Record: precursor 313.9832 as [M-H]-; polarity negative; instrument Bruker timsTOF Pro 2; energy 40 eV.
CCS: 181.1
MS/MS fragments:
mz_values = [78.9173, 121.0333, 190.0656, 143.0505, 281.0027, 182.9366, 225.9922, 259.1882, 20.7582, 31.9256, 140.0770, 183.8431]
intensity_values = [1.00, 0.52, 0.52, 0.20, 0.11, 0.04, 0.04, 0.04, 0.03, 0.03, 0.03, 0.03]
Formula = C12H11BrFNO3
Rdbe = 7
Smiles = c1(Br)ccc(CNC(=O)C2CC2C(=O)O)cc1F
